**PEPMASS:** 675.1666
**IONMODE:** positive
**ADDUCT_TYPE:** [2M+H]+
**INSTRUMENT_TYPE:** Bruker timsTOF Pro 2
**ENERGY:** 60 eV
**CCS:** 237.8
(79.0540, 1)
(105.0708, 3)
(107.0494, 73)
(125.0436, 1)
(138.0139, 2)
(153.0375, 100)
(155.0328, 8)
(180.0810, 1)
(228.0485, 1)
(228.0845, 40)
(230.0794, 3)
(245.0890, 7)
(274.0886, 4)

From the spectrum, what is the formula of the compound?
C16H19NO3S2
Structure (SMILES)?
CCS(=O)(=O)c1ccccc1NCc1ccc(S(C)=O)cc1
